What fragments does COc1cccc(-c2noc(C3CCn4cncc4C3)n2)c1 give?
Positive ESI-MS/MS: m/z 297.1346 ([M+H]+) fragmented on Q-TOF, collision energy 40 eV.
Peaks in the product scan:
77.0400 8 C6H5+
81.0461 6 C4H5N2+
94.0661 20 C6H8N+
104.0508 12 C7H6N+
106.0537 3 C6H6N2+
107.0550 5
119.0612 4 C7H7N2+
120.0693 6 C7H8N2+
121.0769 100 C7H9N2+
149.0717 9 C8H9N2O+
175.0506 3 C9H7N2O2+
175.0874 2 C10H11N2O+
297.1351 3 C16H17N4O2+
Ion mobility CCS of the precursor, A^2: 177.0
